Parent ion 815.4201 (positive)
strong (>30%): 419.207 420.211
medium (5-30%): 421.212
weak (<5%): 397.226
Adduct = [2M+Na]+
Formula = C22H28N4O3
Precursor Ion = C44H56N8NaO6+
Instrument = Bruker timsTOF Pro 2
Collision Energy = 20/40/60 eV combined
Ccs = 278.6
